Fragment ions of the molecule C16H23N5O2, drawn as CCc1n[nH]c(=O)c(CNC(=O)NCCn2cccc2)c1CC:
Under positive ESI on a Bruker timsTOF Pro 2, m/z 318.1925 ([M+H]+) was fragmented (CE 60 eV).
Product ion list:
137.1079 = 1.00 [C8H13N2+] | 165.1031 = 0.53 [C9H13N2O+] | 109.0765 = 0.51 [C6H9N2+] | 94.0655 = 0.22 [C6H8N+] | 149.0714 = 0.19 [C8H9N2O+] | 82.0654 = 0.13 [C5H8N+] | 92.0495 = 0.12 [C6H6N+] | 95.0494 = 0.11 | 150.0785 = 0.09 | 80.0497 = 0.08 [C5H6N+] | 163.0872 = 0.07 [C9H11N2O+] | 122.0837 = 0.06 [C7H10N2+] | 95.0607 = 0.06 [C5H7N2+] | 81.0446 = 0.06 [C4H5N2+] | 77.0381 = 0.05 [C6H5+] | 107.0609 = 0.04 [C6H7N2+] | 108.0681 = 0.04 [C6H8N2+] | 122.0604 = 0.04 [C7H8NO+].
Ion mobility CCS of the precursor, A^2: 171.1
